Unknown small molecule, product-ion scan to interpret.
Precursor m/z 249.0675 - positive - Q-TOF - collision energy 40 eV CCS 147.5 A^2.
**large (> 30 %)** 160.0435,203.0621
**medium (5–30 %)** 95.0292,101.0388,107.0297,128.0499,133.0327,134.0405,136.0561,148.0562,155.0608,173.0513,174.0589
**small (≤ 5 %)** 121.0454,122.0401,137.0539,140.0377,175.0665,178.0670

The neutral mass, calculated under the [M+H]+ assumption, is 249.0675 - 1.0073 = 248.0602 Da.
Candidates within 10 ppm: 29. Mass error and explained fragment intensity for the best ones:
C12H9FN2O3 +2.0 ppm, 95%
C12H12N2O2S -7.0 ppm, 55%
C10H6F2N6 -8.0 ppm, 82%
C7H12N4O4S +9.3 ppm, 45%
Fragment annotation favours C12H9FN2O3, with a +2.0 ppm error and RDBE of 9.
Assigned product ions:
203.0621 C11H8FN2O+, loss of formic acid (or H2O + CO) (CH2O2)
175.0665 C10H8FN2+, loss of C2H2O3
174.0589 C10H7FN2+, loss of C2H3O3
173.0513 C10H6FN2+, loss of C2H4O3
160.0435 C9H5FN2+, loss of C3H5O3
155.0608 C10H7N2+, loss of C2H3FO3
95.0292 C6H4F+, loss of C6H6N2O3
Bond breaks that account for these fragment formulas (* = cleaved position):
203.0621 *c1nn(-c2ccccc2F)c(C)cc1=O
95.0292 *c1ccccc1F
The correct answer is 1-(2-fluorophenyl)-6-methyl-4-oxo-1,4-dihydropyridazine-3-carboxylic acid, C12H9FN2O3, SMILES O=C(O)c1nn(-c2ccccc2F)c(C)cc1=O.
